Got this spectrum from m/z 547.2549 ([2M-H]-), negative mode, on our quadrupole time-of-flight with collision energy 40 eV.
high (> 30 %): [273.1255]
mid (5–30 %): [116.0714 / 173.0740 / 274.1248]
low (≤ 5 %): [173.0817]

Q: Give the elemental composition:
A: C15H18N2O3
Q: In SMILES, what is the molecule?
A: c1ccc2c(c1)ccn2CC(=O)NC(C)(C)CC(=O)O
